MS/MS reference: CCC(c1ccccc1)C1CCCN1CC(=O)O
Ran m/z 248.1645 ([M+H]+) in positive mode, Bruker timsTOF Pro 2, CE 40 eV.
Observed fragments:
91.055 100
103.055 2
105.070 13
115.055 11
116.062 6
117.070 28
129.070 5
130.077 3
131.086 20
145.102 4
Collision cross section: 155.3
